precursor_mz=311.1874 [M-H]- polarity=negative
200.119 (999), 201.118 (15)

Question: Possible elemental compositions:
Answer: C18H24N4O (-1.1 ppm), C11H29N4O4P (+6.5 ppm), C12H26F2N4O3 (-8.4 ppm); 19 CHNOPSFCl formulas within 10 ppm
Question: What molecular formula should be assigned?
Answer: C18H24N4O
Question: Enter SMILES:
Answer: O=C(NCC1CCC1)N1CCC(c2nc3ccccc3[nH]2)CC1
Question: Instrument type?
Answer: Bruker timsTOF Pro 2
Question: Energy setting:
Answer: 20 eV
Question: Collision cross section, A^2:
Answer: 186.3
